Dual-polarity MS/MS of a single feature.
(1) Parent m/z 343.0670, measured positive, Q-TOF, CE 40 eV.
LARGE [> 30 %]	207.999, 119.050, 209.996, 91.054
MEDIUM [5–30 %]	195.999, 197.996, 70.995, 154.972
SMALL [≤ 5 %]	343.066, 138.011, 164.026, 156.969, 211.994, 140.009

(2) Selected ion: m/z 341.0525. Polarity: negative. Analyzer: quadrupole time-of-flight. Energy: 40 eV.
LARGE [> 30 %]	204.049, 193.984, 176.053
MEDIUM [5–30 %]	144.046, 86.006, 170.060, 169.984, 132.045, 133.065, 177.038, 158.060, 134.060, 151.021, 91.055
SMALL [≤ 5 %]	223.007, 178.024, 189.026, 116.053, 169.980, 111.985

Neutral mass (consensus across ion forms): 342.0597 from 343.0670 as [M+H]+; 342.0598 from 341.0525 as [M-H]-
FORMULA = C18H15ClN2OS
FRAGMENTS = from the [M-H]- precursor, 193.984 C9H5ClNS-, 176.053 C10H10NS-, 133.065 C9H9O-, 132.045 C8H6NO-, 86.006 C3H4NS-
NAME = N-{[2-(4-chlorophenyl)-1,3-thiazol-5-yl]methyl}-2-methylbenzamide
SMILES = Cc1ccccc1C(=O)NCc1cnc(-c2ccc(Cl)cc2)s1
